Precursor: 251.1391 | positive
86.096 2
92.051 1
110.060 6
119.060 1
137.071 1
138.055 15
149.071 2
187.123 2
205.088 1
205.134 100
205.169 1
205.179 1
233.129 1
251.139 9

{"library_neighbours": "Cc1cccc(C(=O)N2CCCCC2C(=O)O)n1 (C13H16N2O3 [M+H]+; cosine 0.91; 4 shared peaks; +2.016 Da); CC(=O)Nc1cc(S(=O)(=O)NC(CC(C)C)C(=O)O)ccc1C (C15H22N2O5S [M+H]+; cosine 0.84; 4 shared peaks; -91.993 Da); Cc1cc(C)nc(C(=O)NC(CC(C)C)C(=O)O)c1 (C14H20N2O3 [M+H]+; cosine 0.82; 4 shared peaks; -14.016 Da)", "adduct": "[M+H]+", "neutral_mass": "250.1317", "candidate_formulas": "C13H18N2O3 (+0.3 ppm), C11H20F2N2S (+1.2 ppm), C8H19ClN6O (+3.7 ppm), C10H19FN2O4 (-4.2 ppm), C7H19N6O2P (+4.4 ppm)", "formula": "C13H18N2O3", "smiles": "Cc1cccnc1C(=O)NC(CC(C)C)C(=O)O", "instrument": "Orbitrap ID-X", "collision_energy": "NCE 20%"}
